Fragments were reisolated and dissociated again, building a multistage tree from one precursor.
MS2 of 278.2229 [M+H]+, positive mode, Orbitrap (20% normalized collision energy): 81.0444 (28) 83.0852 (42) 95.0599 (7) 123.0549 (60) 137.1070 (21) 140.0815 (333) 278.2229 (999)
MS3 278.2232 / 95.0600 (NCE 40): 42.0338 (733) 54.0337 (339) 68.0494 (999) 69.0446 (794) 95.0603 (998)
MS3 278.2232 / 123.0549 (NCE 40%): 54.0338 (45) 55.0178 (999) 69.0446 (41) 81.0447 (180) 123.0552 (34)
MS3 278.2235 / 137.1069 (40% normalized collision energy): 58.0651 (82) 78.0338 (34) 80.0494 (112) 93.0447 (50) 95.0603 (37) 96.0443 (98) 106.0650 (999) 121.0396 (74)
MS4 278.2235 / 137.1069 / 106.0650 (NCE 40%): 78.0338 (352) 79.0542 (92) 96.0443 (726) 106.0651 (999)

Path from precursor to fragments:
C16H28N3O+, minus C11H21NO gives C5H7N2+
C16H28N3O+, minus C10H21N gives C6H7N2O+
Formula: C16H27N3O
Smiles: CC1(C)CC(NC(=O)CCc2cn[nH]c2)CC(C)(C)C1
Name: 3-(1H-PYRAZOL-4-YL)-N-(3,3,5,5-TETRAMETHYLCYCLOHEXYL)PROPANAMIDE
